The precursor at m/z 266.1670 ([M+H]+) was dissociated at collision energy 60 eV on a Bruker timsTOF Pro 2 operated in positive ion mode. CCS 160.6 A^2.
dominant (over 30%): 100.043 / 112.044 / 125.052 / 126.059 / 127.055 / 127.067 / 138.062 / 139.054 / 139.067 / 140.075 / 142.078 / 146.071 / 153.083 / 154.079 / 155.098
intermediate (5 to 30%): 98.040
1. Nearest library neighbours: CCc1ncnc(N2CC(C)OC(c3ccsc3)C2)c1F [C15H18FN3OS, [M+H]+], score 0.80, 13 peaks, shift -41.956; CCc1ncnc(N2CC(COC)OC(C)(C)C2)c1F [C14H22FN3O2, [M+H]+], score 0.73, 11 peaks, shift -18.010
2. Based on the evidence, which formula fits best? C14H20FN3O
3. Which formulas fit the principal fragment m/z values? 154.079 C7H9FN3+; 146.071 C8H8N3+; 142.078 C6H9FN3+; 139.067 C7H8FN2+; 127.067 C6H8FN2+; 126.059 C6H7FN2+; 125.052 C6H6FN2+; 112.044 C5H5FN2+
4. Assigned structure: C1COCC1CN(c1ncnc(CC)c1F)C1CC1
